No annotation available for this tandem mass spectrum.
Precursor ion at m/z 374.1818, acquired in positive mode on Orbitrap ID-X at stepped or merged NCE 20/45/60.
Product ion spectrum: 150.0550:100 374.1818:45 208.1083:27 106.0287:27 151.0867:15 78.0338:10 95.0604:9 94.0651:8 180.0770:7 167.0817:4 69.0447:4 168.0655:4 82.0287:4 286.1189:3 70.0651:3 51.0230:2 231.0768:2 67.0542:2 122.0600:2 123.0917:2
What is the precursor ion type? [M+H]+. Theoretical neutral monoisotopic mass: 373.1750. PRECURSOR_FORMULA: C18H24N5O4+. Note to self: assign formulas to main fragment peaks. 208.1083 C10H14N3O2+; 151.0867 C8H11N2O+; 150.0550 C8H8NO2+; 106.0287 C6H4NO+; 78.0338 C5H4N+. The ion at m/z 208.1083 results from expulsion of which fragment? C8H10N2O2. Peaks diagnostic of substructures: 70.0651 = pyrrolinium (proline/pyrrolidine immonium). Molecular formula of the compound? C18H23N5O4. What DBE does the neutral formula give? 10. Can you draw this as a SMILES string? Cn1c(N2CCC(NCc3cc4c(cn3)OCCO4)C2)cc(=O)n(C)c1=O.
